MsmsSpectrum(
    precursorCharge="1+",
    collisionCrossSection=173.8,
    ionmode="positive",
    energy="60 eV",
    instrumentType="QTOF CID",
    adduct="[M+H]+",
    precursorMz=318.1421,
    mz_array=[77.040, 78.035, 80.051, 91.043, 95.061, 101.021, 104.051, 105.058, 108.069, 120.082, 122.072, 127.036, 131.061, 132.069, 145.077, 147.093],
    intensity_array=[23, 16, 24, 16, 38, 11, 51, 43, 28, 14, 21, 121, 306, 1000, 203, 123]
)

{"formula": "C17H17F2N3O", "smiles": "Cc1ccnc(C(NC(=O)Cc2ccc(F)c(F)c2)C2CC2)n1"}
